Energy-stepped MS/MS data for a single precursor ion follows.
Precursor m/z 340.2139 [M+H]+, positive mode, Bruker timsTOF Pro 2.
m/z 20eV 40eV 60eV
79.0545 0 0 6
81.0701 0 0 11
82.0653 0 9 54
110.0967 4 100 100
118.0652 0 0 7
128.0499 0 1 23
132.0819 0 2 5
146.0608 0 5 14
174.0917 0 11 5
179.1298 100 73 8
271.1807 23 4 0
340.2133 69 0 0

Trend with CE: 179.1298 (C9H15N4+) dominant early, 110.0967 (C7H12N+) dominant late.
{"fragments": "271.1807 C17H23N2O+, 179.1298 C9H15N4+, 174.0917 C11H12NO+, 146.0608 C9H8NO+, 128.0499 C9H6N+, 110.0967 C7H12N+, 82.0653 C5H8N+, 81.0701 C6H9+", "formula": "C19H25N5O", "smiles": "O=C(CCN1CCCCC1Cn1cncn1)N1CCc2ccccc21"}
